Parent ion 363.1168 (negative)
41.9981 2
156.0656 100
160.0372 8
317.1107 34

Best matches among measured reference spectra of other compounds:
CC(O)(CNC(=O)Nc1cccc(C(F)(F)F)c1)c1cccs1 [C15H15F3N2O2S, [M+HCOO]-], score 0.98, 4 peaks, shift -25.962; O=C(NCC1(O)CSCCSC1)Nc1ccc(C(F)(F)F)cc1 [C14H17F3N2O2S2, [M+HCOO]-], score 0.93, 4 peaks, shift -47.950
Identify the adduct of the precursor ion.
[M+HCOO]-
Empirical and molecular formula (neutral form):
C14H17F3N2O3
Q: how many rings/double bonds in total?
6
SMILES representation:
O=C(NCC1(O)CCOCC1)Nc1ccccc1C(F)(F)F
Instrument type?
Orbitrap ID-X
Which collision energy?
20% (normalized)
